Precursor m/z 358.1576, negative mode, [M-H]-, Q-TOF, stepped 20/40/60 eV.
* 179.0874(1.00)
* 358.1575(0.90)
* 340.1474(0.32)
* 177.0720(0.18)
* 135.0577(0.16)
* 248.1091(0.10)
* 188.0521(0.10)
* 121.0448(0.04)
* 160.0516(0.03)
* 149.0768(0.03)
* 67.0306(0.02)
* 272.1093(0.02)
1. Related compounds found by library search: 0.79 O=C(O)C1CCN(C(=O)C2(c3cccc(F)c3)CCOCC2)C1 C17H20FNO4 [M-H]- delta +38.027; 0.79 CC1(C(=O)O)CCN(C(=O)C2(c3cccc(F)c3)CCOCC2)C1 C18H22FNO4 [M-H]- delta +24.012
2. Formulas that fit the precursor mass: C13H30ClN3O4S (+0.9 ppm), C19H22FN3O3 (+1.0 ppm), C12H27F2N5OS2 (+6.6 ppm), C16H32Cl2FNS (+9.0 ppm); 65 CHNOPSFCl formulas within 10 ppm
3. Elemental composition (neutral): C19H22FN3O3
4. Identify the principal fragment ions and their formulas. 340.1474 C19H19FN3O2-, 248.1091 C14H15FNO2-, 188.0521 C11H7FNO-, 179.0874 C11H12FO-, 177.0720 C11H10FO-
5. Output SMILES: c1(C2(C(=O)NC3CC(O)C3n3cccn3)CCOCC2)cccc(F)c1
